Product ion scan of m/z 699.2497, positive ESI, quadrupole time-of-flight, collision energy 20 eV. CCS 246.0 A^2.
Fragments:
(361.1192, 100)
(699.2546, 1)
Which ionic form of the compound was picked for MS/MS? [2M+Na]+. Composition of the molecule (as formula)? C16H22N2O4S. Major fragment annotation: 361.1192 C16H22N2NaO4S+.
